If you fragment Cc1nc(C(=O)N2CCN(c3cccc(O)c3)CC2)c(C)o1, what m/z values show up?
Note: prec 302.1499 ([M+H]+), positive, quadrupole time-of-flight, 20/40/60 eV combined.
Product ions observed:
82.0301:201 123.0566:83 124.0405:999 167.0827:554 177.1030:43 193.0981:116 259.1088:319 302.1502:878
Ion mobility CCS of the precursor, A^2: 176.4
